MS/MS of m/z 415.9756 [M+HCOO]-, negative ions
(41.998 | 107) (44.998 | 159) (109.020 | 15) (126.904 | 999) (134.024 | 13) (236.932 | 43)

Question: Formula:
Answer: C9H11FIN3O4
Question: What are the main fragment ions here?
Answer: 236.932 C5H3FIN2-, 126.904 I-, 41.998 CNO-
Question: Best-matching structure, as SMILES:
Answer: Nc1nc(=O)n(C2OC(CO)C(O)C2F)cc1I
Question: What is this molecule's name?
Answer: Fiacitabine
Question: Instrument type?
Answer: Orbitrap ID-X
Question: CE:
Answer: NCE 60
